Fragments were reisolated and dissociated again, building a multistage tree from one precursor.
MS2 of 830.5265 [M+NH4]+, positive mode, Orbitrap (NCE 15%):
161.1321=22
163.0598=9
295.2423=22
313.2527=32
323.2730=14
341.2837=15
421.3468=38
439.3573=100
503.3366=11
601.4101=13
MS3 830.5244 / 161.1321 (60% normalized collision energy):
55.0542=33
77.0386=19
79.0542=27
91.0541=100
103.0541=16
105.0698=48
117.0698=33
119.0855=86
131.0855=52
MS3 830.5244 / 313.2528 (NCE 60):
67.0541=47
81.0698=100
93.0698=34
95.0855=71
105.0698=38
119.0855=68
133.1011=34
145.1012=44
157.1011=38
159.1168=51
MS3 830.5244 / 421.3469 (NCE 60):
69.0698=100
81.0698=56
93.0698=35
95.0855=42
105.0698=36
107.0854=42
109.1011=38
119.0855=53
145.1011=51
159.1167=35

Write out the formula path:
C43H76NO14+, minus C31H59NO14 gives C12H17+
C43H76NO14+, minus C21H43NO13 gives C22H33O+
C43H76NO14+, minus C13H31NO13 gives C30H45O+
Which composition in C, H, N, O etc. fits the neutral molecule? C43H72O14
State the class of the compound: Steroidal glycosides
Biosynthetic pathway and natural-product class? Terpenoids; Triterpenoids
Best-matching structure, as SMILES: COC1C=C2C(CCC(OC3OC(CO)C(O)C(O)C3O)C2(C)C)C2(C)CCC3(C)C(C(C)C(O)C(C=C(C)C)OC4OC(CO)C(O)C(O)C4O)CCC3(C)C12
What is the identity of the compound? Karaviloside V
